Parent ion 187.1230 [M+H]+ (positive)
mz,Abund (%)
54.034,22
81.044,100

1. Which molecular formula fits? C12H14N2
2. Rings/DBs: 7
3. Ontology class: Xylenes
4. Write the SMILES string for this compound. Cc1cccc(Cc2cnc[nH]2)c1C
5. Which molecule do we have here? Detomidine
6. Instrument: Orbitrap ID-X
7. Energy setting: NCE 60
